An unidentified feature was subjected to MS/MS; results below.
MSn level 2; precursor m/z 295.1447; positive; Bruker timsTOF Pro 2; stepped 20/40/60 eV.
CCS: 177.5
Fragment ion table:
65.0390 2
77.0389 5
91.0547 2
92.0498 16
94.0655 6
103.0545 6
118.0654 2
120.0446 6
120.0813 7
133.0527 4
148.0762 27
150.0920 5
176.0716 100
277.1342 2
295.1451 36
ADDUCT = [M+H-CH3OH]+
NEUTRAL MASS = 326.1630
PRECURSOR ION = C18H19N2O2+
FRAGMENTS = 176.0716 C10H10NO2+; 148.0762 C9H10NO+; 120.0813 C8H10N+; 103.0545 C8H7+; 92.0498 C6H6N+
DIAGNOSTIC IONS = 91.0547 = benzyl/tropylium, 77.0389 = phenyl
FORMULA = C19H22N2O3
RDBE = 10
GROUPS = amide, methoxy, benzene ring
SMILES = C(C)C(=O)Nc1cccc(C(=O)Nc2cccc(C(C)OC)c2)c1
